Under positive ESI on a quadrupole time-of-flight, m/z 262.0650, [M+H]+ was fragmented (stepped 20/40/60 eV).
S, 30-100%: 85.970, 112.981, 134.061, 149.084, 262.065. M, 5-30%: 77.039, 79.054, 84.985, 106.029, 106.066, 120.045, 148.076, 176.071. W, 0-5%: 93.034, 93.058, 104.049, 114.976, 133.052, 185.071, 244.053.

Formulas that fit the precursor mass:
C12H8F5N (+0.1 ppm), C12H11N3O2S (+2.0 ppm), C9H9F6NO (-4.3 ppm), C6H14Cl2FN5O (+6.8 ppm), C7H11F4N3OS (+7.0 ppm); 32 CHNOPSFCl formulas within 10 ppm
Which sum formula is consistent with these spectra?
C12H11N3O2S
Give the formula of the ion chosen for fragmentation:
C12H12N3O2S+
Output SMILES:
CC1COc2ccccc2N1C(=O)c1cnsn1
Which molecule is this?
3-methyl-4-(1,2,5-thiadiazole-3-carbonyl)-3,4-dihydro-2H-1,4-benzoxazine
